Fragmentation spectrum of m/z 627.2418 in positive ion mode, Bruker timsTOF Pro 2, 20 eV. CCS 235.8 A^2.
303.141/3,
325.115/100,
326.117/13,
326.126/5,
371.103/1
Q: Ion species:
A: [2M+Na]+
Q: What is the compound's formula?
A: C16H18N2O4
Q: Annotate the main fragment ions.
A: 325.115 C16H18N2NaO4+
